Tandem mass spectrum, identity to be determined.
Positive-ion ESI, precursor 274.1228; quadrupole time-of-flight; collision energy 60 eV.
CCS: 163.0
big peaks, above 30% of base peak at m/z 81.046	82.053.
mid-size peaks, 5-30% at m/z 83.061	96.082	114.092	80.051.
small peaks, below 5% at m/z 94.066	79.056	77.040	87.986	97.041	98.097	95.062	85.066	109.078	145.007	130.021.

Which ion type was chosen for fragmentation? [M+H]+. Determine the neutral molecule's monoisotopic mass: 273.1147. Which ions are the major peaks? 83.061 C4H7N2+; 82.053 C4H6N2+; 81.046 C4H5N2+. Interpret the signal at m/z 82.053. C4H6N2+. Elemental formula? C11H19N3O3S. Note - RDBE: 4. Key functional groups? methoxy; sulfonamide; piperidine; imidazole. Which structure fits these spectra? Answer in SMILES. COCC1CCN(S(=O)(=O)c2cn(C)cn2)CC1.
